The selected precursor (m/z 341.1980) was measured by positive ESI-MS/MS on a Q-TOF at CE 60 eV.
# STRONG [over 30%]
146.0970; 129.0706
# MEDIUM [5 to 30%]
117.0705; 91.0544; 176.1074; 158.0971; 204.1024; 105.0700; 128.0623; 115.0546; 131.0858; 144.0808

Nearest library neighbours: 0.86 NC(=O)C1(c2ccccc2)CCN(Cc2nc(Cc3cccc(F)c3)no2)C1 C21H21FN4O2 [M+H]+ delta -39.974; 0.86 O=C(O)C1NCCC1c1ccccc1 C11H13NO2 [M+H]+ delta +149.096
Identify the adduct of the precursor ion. [M+H]+
Which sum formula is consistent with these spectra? C19H24N4O2
What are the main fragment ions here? 176.1074 C11H14NO+, 146.0970 C10H12N+, 129.0706 C10H9+, 117.0705 C9H9+, 91.0544 C7H7+
Substructure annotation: carboxylic acid; tertiary amine; benzene ring; pyrrolidine
Which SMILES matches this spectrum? O=C(O)C1(c2ccccc2)CCN(Cc2nnc3n2CCCCC3)C1
